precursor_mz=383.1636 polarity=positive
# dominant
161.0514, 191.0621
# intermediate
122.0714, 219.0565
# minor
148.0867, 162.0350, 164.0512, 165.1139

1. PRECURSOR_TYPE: [M+H]+
2. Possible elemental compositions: C18H26N2O5S (+0.2 ppm), C21H31ClS2 (+2.0 ppm), C19H19FN6O2 (+2.5 ppm), C14H28ClN4O4P (+6.9 ppm); 105 CHNOPSFCl formulas within 10 ppm
3. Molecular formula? C19H19FN6O2
4. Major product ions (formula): 219.0565 C11H8FN2O2+; 191.0621 C10H8FN2O+; 161.0514 C9H6FN2+
5. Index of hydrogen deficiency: 13
6. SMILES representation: Cc1cc2c(=O)n(CC(=O)N3CCN(c4ncccn4)CC3)cnc2cc1F
7. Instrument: Bruker timsTOF Pro 2
8. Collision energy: 40 eV
9. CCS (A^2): 182.5
